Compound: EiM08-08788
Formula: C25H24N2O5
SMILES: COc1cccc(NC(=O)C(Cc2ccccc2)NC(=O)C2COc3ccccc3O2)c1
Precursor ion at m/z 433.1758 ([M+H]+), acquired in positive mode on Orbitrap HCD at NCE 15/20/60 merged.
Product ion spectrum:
282.1123 100 "C17H16NO3+"; 120.0804 65 "C8H10N+"; 135.0436 54 "C8H7O2+"; 310.1074 17 "C18H16NO4+"; 107.0487 8 "C7H7O+"; 124.0754 4 "C7H10NO+"; 103.0538 3 "C8H7+"; 254.1170 2 "C16H16NO2+"
